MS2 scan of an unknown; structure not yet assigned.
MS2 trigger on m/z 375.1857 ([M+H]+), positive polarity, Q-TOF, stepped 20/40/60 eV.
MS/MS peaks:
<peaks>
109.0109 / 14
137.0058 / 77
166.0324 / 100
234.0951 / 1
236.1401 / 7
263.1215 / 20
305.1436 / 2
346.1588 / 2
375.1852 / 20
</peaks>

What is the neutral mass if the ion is [M+H]+? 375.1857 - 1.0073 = 374.1784 Da.
78 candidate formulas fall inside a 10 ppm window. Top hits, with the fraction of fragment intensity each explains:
C12H26N10S2 +0.2 ppm, 100%
C19H26N4O2S +2.1 ppm, 100%
C11H22N10O5 +2.6 ppm, 100%
C14H27ClN8S +4.4 ppm, 100%
C15H26N4O7 -4.6 ppm, 100%
Candidates C19H26N4O2S and C12H26N10S2 explain the spectrum equally; C19H26N4O2S is correct (+2.1 ppm, RDBE 9).
Going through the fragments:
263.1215 C14H19N2OS+, loss of C5H8N2O
236.1401 C12H18N3O2+, loss of C7H9NS
166.0324 C8H8NOS+, loss of C11H19N3O
137.0058 C7H5OS+, loss of C12H22N4O
109.0109 C6H5S+, loss of C13H22N4O2
Give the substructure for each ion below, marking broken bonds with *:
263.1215 *C1CCCCCN1C(=O)c1cc2c(s1)CCNC2
236.1401 *C(=O)N1CCCCCC1c1noc(C(C)C)n1
166.0324 *C(=O)c1cc2c(s1)CCNC2
Identified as 2-[5-(propan-2-yl)-1,2,4-oxadiazol-3-yl]-1-{4H,5H,6H,7H-thieno[3,2-c]pyridine-2-carbonyl}azepane (C19H26N4O2S); SMILES: CC(C)c1nc(C2CCCCCN2C(=O)c2cc3c(s2)CCNC3)no1
